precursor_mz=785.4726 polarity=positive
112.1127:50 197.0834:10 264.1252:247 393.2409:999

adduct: [2M+H]+
neutral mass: 392.2325
formula: C22H28N6O
precursor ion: C44H57N12O2+
fragments: 393.2409 C22H29N6O+, 264.1252 C15H14N5+, 112.1127 C7H14N+
smiles: c1ccc(-c2cc(N3CCC(OCCN4CCCCC4)C3)n3ncnc3n2)cc1
instrument: Bruker timsTOF Pro 2
collision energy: 60 eV
ccs: 268.6
